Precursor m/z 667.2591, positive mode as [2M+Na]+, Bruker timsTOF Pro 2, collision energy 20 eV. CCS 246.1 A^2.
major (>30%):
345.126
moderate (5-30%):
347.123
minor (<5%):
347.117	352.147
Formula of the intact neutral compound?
C16H22N2O3S
